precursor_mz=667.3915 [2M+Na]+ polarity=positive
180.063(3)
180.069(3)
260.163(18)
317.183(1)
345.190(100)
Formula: C16H26N4O3
Smiles: CC1CCC(OCC(=O)N2CCC(O)(Cn3ccnn3)C2)CC1
Instrument: Bruker timsTOF Pro 2
Collision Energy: 60 eV
Ccs: 255.7
